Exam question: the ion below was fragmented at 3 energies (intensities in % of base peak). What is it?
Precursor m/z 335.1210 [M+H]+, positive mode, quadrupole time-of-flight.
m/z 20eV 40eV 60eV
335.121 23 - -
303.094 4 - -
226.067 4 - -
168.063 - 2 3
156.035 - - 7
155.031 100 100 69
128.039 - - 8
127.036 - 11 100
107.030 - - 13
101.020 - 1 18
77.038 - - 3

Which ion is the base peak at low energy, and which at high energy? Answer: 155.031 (C8H5F2O+) and 127.036 (C7H5F2+), respectively.
Question: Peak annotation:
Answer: 155.031 C8H5F2O+, 127.036 C7H5F2+, 107.030 C7H4F+
Question: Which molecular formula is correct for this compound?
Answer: C17H16F2N2O3
Question: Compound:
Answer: methyl 2-[1-(2,4-difluoro-5-methylphenyl)-N-(6-methylpyridin-2-yl)formamido]acetate
Question: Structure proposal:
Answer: COC(=O)CN(C(=O)c1cc(C)c(F)cc1F)c1cccc(C)n1
